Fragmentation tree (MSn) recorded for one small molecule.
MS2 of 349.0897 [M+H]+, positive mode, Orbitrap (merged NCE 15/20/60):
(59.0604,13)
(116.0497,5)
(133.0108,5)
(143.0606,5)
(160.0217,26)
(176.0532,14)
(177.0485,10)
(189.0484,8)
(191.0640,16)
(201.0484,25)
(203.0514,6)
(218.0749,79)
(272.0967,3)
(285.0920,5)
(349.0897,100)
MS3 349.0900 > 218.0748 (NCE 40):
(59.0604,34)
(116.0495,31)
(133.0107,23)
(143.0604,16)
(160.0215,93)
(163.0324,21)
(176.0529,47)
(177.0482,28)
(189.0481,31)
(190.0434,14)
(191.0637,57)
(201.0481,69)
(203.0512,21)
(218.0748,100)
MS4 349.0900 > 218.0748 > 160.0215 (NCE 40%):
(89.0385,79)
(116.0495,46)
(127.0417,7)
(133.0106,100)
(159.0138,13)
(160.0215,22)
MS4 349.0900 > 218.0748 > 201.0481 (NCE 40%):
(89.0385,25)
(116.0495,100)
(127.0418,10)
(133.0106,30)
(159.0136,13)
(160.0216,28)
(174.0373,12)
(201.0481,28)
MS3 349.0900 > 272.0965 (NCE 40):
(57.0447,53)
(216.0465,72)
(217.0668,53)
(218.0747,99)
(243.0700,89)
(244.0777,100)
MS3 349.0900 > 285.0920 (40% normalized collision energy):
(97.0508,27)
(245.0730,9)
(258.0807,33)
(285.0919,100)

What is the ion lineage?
C14H17N6OS2+ -(C3H5N3OS)-> C11H12N3S+ -(C2H6N2)-> C9H6NS+
C14H17N6OS2+ -(C3H5N3OS)-> C11H12N3S+ -(H3N)-> C11H9N2S+
C14H17N6OS2+ -(CH3NOS)-> C13H14N5S+
C14H17N6OS2+ -(CH4OS)-> C13H13N6S+
Formula: C14H16N6OS2
Smiles: C[S+]([O-])c1nncn1Cc1nc(N)c2c3c(sc2n1)CCCC3
